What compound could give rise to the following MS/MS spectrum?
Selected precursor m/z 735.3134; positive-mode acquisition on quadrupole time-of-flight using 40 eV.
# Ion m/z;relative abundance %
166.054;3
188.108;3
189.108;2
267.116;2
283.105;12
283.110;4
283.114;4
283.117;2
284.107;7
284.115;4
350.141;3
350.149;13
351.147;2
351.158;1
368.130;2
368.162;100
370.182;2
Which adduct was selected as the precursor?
[2M+H]+
Write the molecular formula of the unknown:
C20H21N3O4
Groups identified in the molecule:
carboxylic acid; amide; lactam; benzene ring; pyridine
Resolved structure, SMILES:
Cc1ncc(C(=O)O)cc1C(=O)NCc1ccc(CN2CCCC2=O)cc1
